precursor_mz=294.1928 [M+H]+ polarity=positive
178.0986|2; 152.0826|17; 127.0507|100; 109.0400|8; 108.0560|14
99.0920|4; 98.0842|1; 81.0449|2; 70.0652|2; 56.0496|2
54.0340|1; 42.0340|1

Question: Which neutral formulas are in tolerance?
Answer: C14H23N5O2 (+1.2 ppm), C11H24FN5O3 (-2.7 ppm), C14H31NOS2 (+2.8 ppm), C9H24ClN9 (+4.1 ppm), C12H28N3O3P (-4.5 ppm)
Question: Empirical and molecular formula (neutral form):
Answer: C14H23N5O2
Question: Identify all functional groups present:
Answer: amide; tertiary amine; piperazine; imidazole
Question: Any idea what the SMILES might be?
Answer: CC(C)NC(=O)CN1CCN(C(=O)c2cn(C)cn2)CC1
Question: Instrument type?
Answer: Orbitrap ID-X
Question: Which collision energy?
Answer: 60% (normalized)
